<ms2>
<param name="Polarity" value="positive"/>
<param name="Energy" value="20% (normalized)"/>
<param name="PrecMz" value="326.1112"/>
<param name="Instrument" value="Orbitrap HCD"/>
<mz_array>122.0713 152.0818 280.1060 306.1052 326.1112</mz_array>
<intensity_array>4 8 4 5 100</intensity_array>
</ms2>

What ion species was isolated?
[M+H]+
MolecularFormula:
C15H14F3N3O2
Q: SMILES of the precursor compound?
O=C(C(O)c1cccc(C(F)(F)F)c1)N1CCn2ccnc2C1
